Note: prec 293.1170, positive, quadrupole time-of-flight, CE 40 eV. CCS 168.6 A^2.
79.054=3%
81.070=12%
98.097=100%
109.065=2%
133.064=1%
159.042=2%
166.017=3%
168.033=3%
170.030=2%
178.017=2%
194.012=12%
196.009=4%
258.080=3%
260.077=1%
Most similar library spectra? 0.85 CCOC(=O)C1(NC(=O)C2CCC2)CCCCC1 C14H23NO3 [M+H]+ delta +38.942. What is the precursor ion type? [M+H]+. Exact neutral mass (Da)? 292.1091. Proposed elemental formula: C14H17ClN4O. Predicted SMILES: NC1(C(=O)Nc2n[nH]c3c(Cl)cccc23)CCCCC1.
